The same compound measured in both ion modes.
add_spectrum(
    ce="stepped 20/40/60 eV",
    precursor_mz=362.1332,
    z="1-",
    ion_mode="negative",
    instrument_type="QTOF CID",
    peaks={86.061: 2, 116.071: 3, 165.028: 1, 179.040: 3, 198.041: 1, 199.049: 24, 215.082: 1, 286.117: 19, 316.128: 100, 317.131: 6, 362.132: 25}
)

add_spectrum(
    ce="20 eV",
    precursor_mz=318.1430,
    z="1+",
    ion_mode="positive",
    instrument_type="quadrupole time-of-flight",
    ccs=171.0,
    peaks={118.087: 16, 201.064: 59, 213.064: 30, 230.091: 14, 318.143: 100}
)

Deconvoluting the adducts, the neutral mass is 317.1350 from 362.1332 as [M+HCOO]-, 317.1357 from 318.1430 as [M+H]+.
- Which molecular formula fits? C14H18F3N3O2
- Annotate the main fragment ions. from the [M+H]+ precursor, 230.091 C10H11F3N3+, 213.064 C10H8F3N2+, 201.064 C9H8F3N2+, 118.087 C5H12NO2+
- SMILES: Cn1c(CNC(C)(CO)CO)nc2cc(C(F)(F)F)ccc21
